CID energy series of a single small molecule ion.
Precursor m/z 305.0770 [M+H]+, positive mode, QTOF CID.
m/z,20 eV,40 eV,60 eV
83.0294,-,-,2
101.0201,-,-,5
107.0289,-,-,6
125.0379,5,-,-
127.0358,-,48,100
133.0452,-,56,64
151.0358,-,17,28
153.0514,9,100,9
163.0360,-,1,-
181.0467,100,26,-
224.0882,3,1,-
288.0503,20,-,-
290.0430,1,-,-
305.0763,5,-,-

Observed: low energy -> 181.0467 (C10H7F2O+) base peak; high energy -> 127.0358 (C7H5F2+) base peak.
1. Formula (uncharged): C12H14F2N2O3S
2. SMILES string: NS(=O)(=O)CCNC(=O)C1CC1c1cc(F)ccc1F
